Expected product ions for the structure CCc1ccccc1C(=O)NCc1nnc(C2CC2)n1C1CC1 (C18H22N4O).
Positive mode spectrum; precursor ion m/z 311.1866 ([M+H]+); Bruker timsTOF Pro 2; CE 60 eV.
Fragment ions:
mz[105.071]=100 = C8H9+; mz[77.039]=62 = C6H5+; mz[79.055]=60 = C6H7+; mz[103.055]=51 = C8H7+; mz[133.066]=28 = C9H9O+; mz[115.055]=22 = C9H7+; mz[91.055]=15 = C7H7+
